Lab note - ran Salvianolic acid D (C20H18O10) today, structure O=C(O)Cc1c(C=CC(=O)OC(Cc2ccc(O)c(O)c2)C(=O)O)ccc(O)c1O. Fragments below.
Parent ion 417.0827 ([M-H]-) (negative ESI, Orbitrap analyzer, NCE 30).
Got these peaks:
#	m/z	RelativeIntensity [%]
1	72.9931	3
2	135.0455	3
3	175.0404	100
4	179.0353	6
5	193.0509	3
6	197.0459	45
